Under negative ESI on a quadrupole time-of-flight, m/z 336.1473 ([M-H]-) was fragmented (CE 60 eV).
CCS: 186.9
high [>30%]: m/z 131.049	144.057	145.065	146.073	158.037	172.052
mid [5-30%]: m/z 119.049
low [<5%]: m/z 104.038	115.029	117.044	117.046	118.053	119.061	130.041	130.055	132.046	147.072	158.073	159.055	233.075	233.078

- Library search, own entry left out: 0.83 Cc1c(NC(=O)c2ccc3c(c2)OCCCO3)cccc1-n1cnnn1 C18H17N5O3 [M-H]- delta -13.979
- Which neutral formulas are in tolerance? C12H24ClF4N3O (+0.5 ppm), C18H19N5O2 (+2.1 ppm), C17H23NO6 (+6.0 ppm), C15H29ClNO3P (-8.3 ppm); 38 CHNOPSFCl formulas within 10 ppm
- Elemental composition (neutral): C18H19N5O2
- What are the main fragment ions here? 145.065 C10H9O-, 144.057 C8H6N3-, 131.049 C9H7O-, 130.041 C7H4N3-, 119.049 C8H7O-
- Annotation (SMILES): c1ccc(OC)c(CCC(=O)Nc2ccc(C)c(-n3cnnn3)c2)c1
